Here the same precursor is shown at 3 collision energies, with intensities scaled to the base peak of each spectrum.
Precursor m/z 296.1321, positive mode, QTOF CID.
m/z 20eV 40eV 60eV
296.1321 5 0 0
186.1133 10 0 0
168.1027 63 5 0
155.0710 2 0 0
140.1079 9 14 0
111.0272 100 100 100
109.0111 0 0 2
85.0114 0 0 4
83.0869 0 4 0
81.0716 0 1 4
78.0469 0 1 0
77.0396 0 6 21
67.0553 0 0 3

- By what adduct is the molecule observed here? [M+H]+
- Can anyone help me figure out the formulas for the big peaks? 186.1133 C9H16NO3+; 168.1027 C9H14NO2+; 140.1079 C8H14NO+; 111.0272 C6H7S+; 77.0396 C6H5+
- Top-ranked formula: C15H21NO3S
- Please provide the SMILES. CC(c1cccs1)N(C)C(=O)C1CCCC(C(=O)O)C1
